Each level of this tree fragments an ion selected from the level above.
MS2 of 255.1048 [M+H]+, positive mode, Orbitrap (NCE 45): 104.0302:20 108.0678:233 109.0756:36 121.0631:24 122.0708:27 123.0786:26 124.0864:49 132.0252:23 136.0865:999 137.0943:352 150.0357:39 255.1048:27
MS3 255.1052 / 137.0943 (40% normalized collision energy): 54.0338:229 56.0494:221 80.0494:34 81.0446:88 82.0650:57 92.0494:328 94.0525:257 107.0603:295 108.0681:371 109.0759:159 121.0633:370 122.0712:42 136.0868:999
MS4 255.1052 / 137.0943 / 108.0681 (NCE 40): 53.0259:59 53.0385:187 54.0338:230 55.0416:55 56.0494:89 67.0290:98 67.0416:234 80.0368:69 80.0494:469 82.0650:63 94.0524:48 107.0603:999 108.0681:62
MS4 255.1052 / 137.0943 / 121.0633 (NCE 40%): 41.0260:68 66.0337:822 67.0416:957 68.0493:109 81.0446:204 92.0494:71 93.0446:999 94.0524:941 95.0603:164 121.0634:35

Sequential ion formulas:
C11H13F2N4O+, minus C4H2F2NO gives C7H11N3+, minus CH3N gives C6H8N2+
C11H13F2N4O+, minus C4H2F2NO gives C7H11N3+, minus CH4 gives C6H7N3+
Formula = C11H12F2N4O
Smiles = CCc1cc(NCc2cc(C(F)F)on2)ncn1
